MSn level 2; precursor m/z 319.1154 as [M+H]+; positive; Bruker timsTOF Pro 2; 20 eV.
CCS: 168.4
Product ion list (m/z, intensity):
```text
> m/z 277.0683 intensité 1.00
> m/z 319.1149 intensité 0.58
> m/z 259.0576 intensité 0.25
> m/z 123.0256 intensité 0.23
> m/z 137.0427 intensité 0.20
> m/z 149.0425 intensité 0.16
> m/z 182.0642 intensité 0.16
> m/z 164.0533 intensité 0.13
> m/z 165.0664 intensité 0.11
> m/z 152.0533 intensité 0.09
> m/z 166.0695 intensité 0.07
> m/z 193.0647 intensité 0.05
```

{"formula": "C13H22N2O3S2", "smiles": "CC(C)N(C)S(=O)(=O)N1CC(CO)C(c2ccsc2)C1"}
